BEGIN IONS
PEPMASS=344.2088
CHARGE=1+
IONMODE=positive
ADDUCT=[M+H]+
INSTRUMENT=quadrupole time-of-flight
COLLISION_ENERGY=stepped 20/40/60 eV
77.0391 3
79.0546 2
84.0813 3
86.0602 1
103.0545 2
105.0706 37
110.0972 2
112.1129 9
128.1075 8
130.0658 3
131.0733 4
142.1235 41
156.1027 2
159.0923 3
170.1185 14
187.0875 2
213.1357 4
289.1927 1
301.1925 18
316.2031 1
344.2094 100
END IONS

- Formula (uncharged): C18H25N5O2
- Detected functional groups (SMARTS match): amide, benzene ring, morpholine
- Inferred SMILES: Cc1ccc(Cc2nnn(CC(=O)N3CC(C)OC(C)(C)C3)n2)cc1
